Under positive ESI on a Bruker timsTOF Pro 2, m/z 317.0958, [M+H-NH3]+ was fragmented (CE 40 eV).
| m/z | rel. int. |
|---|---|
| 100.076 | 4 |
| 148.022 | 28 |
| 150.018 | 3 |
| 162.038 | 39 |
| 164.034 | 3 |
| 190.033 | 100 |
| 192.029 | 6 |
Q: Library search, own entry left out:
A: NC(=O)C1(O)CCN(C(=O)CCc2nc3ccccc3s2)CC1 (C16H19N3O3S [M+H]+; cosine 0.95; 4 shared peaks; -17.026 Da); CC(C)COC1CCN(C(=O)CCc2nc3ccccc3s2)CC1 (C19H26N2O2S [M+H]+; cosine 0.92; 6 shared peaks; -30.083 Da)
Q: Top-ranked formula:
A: C16H19N3O3S
Q: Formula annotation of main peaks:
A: 190.033 C10H8NOS+, 162.038 C9H8NS+, 148.022 C8H6NS+, 100.076 C5H10NO+
Q: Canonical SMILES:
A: CC(C)(CNC(=O)C12CCC(=O)N1c1ccccc1S2)C(N)=O
